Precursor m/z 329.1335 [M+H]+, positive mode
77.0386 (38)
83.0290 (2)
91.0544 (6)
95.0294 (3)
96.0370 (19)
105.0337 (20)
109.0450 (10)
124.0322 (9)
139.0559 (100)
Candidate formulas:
C15H21FN2O3S (+1.6 ppm), C10H16F4N6O2 (-2.6 ppm), C12H19F3N2O5 (+4.9 ppm), C17H19F3O3 (-7.3 ppm), C8H22ClN8O2P (-9.0 ppm); 59 CHNOPSFCl formulas within 10 ppm
Determine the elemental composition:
C15H21FN2O3S
Ion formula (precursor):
C15H22FN2O3S+
Hallmark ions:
109.0450 = fluorobenzyl, 91.0544 = benzyl/tropylium, 77.0386 = phenyl
Structure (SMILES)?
COc1ccc(CN2CCC(S(=O)(=O)NC3CC3)C2)cc1F
Instrument:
Bruker timsTOF Pro 2
CE:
60 eV
Collision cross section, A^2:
174.8
